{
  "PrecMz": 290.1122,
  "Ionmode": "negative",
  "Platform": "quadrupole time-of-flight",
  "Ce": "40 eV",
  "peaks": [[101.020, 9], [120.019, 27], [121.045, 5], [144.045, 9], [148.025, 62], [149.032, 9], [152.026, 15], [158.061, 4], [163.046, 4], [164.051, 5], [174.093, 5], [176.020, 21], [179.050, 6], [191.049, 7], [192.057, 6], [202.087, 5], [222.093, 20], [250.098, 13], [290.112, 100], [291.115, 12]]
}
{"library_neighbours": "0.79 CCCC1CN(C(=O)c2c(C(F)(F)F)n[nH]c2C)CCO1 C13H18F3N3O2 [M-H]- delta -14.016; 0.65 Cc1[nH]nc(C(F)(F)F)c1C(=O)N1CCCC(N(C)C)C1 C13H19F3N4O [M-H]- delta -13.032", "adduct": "[M-H]-", "neutral_mass": "291.1195", "formula": "C12H16F3N3O2", "smiles": "Cc1[nH]nc(C(F)(F)F)c1C(=O)N1CCCOC(C)C1"}
